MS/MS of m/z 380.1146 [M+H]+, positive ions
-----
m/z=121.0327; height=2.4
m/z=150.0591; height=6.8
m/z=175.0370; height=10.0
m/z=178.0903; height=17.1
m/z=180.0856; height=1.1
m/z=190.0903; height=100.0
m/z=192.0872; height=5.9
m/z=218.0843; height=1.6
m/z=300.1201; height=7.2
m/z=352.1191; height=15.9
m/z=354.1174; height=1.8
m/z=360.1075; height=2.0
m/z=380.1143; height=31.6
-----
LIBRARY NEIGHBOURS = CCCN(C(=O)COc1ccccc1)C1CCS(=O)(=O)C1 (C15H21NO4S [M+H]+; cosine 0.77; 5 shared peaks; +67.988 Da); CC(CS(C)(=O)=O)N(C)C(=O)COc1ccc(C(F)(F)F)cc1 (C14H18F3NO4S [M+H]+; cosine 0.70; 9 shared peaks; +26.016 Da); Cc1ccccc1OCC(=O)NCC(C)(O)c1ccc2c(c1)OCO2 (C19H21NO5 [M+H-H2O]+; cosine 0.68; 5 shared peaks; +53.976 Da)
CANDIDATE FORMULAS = C12H22N5O5PS (-1.6 ppm), C15H23Cl2N3O4 (+2.0 ppm), C16H20F3NO4S (+2.1 ppm), C21H17NO6 (+4.6 ppm); 124 CHNOPSFCl formulas within 10 ppm
FORMULA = C16H20F3NO4S
NEUTRAL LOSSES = CO (carbon monoxide) to 352.1191
GROUPS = amide, sulfone, benzene ring, trifluoromethyl
SMILES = CC(CS(C)(=O)=O)N(C(=O)COc1ccc(C(F)(F)F)cc1)C1CC1
INSTRUMENT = Bruker timsTOF Pro 2
COLLISION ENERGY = 20 eV
CCS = 184.9
